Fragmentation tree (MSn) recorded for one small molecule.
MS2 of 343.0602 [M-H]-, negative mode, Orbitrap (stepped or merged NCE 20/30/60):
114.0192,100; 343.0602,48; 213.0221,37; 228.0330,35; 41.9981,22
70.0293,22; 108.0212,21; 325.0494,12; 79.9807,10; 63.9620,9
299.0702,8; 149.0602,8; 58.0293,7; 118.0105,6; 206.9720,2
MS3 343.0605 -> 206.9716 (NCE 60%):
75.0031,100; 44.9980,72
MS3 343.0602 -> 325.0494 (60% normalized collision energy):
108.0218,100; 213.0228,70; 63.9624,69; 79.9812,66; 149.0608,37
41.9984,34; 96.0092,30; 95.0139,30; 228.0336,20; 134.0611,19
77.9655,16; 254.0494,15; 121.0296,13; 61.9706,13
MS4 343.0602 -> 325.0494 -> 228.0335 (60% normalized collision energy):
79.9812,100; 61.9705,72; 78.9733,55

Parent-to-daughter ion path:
C13H15N2O7S- -(H2O)-> C13H13N2O6S- -(C4H3NO2)-> C9H10NO4S-
Which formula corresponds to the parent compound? C13H16N2O7S. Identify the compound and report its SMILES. S(=O)(=O)(NC(CC(N)=O)C(=O)O)c1ccc2c(c1)OCCCO2. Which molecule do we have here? (2S)-3-carbamoyl-2-(3,4-dihydro-2H-1,5-benzodioxepine-7-sulfonamido)propanoic acid.
